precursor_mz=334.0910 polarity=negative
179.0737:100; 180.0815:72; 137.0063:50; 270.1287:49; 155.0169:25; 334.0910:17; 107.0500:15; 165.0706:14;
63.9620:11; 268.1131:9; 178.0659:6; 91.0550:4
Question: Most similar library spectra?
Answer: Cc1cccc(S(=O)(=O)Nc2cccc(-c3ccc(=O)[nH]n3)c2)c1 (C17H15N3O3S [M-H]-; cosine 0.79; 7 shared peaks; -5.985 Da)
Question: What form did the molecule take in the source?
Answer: [M-H]-
Question: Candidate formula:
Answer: C20H17NO2S
Question: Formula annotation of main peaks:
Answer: 180.0815 C13H10N-, 179.0737 C13H9N-, 137.0063 C7H5OS-
Question: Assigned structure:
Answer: Cc1ccccc1S(=O)(=O)Nc1ccc2c(c1)Cc1ccccc1-2
Question: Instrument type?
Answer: Orbitrap ID-X
Question: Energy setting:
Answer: NCE 60%
